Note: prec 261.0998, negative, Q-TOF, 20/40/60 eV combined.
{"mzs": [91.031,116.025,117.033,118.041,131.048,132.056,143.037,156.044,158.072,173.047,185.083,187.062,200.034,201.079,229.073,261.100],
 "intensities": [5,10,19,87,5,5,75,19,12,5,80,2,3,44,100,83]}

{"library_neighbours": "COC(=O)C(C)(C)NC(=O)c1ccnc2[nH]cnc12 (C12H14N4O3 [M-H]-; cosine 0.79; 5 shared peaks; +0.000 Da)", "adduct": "[M-H]-", "candidate_formulas": "C12H14N4O3 (+1.9 ppm), C9H15FN4O4 (-2.5 ppm), C12H22O2S2 (+3.6 ppm), C11H18O7 (+7.0 ppm); 16 CHNOPSFCl formulas within 10 ppm", "formula": "C12H14N4O3", "precursor_ion": "C12H13N4O3-", "smiles": "CCC(NC(=O)c1ccnc2[nH]cnc12)C(=O)OC", "name": "methyl 2-({3H-imidazo[4,5-b]pyridin-7-yl}formamido)butanoate"}
